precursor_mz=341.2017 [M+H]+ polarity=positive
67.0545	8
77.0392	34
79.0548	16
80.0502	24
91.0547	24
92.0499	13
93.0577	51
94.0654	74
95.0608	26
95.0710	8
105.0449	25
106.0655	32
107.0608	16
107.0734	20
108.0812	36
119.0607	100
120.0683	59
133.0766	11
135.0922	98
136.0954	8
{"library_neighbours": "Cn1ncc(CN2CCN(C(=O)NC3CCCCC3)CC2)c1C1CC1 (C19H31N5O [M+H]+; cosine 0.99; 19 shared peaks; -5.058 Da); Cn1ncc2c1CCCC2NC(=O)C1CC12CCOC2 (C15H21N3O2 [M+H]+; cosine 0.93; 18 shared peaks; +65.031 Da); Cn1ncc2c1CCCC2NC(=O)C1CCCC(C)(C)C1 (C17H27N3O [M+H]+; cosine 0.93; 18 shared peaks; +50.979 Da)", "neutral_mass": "340.1933", "candidate_formulas": "C13H29FN4O3S (0.0 ppm), C21H25FN2O (-2.0 ppm), C17H34Cl2O2 (+2.5 ppm), C13H27ClF2N6 (-2.8 ppm), C16H28N4O2S (+3.3 ppm); 32 CHNOPSFCl formulas within 10 ppm", "formula": "C16H28N4O2S", "groups": "tertiary amine, sulfonamide, piperidine, pyrazole", "smiles": "CN(CC1CCCN(Cc2cnn(C)c2C2CC2)C1)S(C)(=O)=O", "name": "N-({1-[(5-cyclopropyl-1-methyl-1H-pyrazol-4-yl)methyl]piperidin-3-yl}methyl)-N-methylmethanesulfonamide", "instrument": "Bruker timsTOF Pro 2", "collision_energy": "60 eV", "ccs": "178.1"}
